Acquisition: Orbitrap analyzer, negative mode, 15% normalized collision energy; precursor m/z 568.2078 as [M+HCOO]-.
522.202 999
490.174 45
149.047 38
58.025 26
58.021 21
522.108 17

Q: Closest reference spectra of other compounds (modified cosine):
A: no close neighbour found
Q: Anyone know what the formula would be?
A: C31H29N3O5
Q: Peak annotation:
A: 522.202 C31H28N3O5-
Q: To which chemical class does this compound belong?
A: Organoheterocyclic compounds > Diazanaphthalenes > Benzodiazines
Q: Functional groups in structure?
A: amide; lactam; phenol; methoxy; aniline nitrogen; benzene ring
Q: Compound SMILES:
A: COc1ccc(C2Nc3cccc(O)c3C(=O)N2Cc2ccccc2)cc1COc1ccc(NC(C)=O)cc1
